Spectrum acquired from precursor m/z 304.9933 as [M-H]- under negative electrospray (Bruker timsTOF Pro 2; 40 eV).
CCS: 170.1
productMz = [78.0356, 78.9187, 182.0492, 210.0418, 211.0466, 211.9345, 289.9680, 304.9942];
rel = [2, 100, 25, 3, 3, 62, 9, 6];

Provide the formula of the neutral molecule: C13H11BrN2O2
Can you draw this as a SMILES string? COc1cc(NC(=O)c2cccnc2)ccc1Br
